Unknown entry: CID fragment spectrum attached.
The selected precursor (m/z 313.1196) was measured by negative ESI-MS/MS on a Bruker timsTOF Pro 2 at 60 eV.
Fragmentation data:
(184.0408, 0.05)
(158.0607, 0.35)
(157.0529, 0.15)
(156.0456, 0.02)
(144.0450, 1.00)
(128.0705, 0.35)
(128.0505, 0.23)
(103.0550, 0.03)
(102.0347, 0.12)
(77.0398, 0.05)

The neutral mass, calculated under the [M-H]- assumption, is 313.1196 + 1.0073 = 314.1269 Da.
Formula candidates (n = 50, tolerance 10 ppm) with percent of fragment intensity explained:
C17H18N2O4 +0.7 ppm, 100%
C10H18N8O2S -1.5 ppm, 100%
C14H19FN2O5 -2.9 ppm, 99%
C10H15FN8O3 +5.6 ppm, 100%
Candidate C17H18N2O4 preferred (+0.7 ppm, RDBE 10); candidates such as C10H18N8O2S achieve the same coverage only with more heteroatom kinds.
Here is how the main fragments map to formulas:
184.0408 C11H6NO2-, loss of C6H11NO2
158.0607 C10H8NO-, loss of C7H9NO3
157.0529 C10H7NO-, loss of C7H10NO3
144.0450 C9H6NO-, loss of C8H11NO3
128.0705 C6H10NO2-, loss of C11H7NO2
128.0505 C9H6N-, loss of C8H11NO4
102.0347 C7H4N-, loss of C10H13NO4
77.0398 C6H5-, loss of C11H12N2O4
Fragment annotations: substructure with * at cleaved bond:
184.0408 *C(=O)Cn1ccc(=O)c2ccccc21
158.0607 *Cn1ccc(=O)c2ccccc21
157.0529 *Cn1ccc(=O)c2ccccc21
144.0450 *n1ccc(=O)c2ccccc21
Annotation: n1(CC(=O)N2CCC(C)(C(=O)O)C2)ccc(=O)c2ccccc21, C17H18N2O4
